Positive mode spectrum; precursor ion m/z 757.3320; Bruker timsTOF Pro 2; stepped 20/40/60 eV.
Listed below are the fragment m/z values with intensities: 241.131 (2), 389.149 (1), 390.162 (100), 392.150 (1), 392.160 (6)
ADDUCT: [2M+Na]+
FORMULA: C21H25N3OS
SMILES: CC(C)N(CC(=O)NCCc1nc2ccccc2s1)Cc1ccccc1
